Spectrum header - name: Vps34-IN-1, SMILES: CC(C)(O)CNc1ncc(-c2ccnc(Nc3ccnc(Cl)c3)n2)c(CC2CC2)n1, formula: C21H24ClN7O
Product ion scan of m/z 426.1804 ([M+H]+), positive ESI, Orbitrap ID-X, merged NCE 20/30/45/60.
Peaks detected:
426.1819:87 (C21H25ClN7O+),
408.1716:100 (C21H23ClN7+),
366.1239:9 (C18H17ClN7+),
354.1238:10 (C17H17ClN7+),
352.1080:8 (C17H15ClN7+),
324.0769:12 (C15H11ClN7+),
312.1022:10,
255.1611:21,
201.1139:10,
199.0983:12,
184.0874:16 (C11H10N3+),
180.0327:11,
159.0919:18,
154.0168:11,
129.0215:11 (C5H6ClN2+),
55.0543:64 (C4H7+)
